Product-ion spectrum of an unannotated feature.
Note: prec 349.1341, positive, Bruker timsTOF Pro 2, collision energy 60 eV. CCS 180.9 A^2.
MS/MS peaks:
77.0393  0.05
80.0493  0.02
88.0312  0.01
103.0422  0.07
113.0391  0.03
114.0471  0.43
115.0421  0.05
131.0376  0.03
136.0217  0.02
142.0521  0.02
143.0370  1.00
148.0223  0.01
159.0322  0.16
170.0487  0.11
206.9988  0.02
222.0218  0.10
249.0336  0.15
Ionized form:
[M+H]+
Parent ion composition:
C16H21N4O3S+
Peak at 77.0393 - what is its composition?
C6H5+
Which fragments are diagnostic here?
77.0393 = phenyl
Candidate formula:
C16H20N4O3S
Deduced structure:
CC1CN(C(=O)c2cnn(-c3ccccc3S(C)(=O)=O)c2)CCN1
